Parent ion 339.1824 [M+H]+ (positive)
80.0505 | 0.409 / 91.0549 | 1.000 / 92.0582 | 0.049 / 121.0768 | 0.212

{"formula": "C19H22N4O2", "precursor_ion": "C19H23N4O2+", "fragments": "121.0768 C7H9N2+, 91.0549 C7H7+, 80.0505 C5H6N+", "rdbe": "11", "smiles": "Cc1nc(C)c(C(=O)NC2CCN(Cc3ccccc3)C2=O)nc1C", "instrument": "Bruker timsTOF Pro 2", "collision_energy": "60 eV", "ccs": "185.8"}
